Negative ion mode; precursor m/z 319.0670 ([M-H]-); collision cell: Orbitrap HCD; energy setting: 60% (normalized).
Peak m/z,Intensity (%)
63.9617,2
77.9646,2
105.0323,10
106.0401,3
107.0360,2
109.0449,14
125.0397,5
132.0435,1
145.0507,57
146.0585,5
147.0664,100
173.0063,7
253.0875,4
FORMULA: C14H13FN4O2S
PRECURSOR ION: C14H12FN4O2S-
SMILES: Cc1nc2c(NS(=O)(=O)c3ccc(F)c(C)c3)cccn2n1
NAME: 4-FLUORO-3-METHYL-N-{2-METHYL-[1,2,4]TRIAZOLO[1,5-A]PYRIDIN-8-YL}BENZENE-1-SULFONAMIDE
